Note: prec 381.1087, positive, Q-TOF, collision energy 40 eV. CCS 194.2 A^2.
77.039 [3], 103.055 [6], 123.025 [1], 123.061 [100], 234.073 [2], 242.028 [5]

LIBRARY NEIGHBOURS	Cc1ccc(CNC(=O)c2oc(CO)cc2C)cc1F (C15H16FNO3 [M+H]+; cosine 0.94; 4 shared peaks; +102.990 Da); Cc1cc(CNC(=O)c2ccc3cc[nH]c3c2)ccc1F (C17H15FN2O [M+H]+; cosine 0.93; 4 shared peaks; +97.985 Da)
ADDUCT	[M+H]+
CANDIDATE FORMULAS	C11H18FN6O6P (+1.3 ppm), C18H18F2N2O3S (+2.1 ppm), C16H20F4N2S2 (+2.7 ppm), C16H22ClFO7 (-6.3 ppm), C24H16N2OS (+8.1 ppm); 166 CHNOPSFCl formulas within 10 ppm
FORMULA	C18H18F2N2O3S
FRAGMENTS	242.028 C10H9FNO3S+
DIAGNOSTIC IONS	77.039 = phenyl
SMILES	Cc1ccc(CNC(=O)c2ccc(F)c(S(=O)(=O)N3CCC3)c2)cc1F
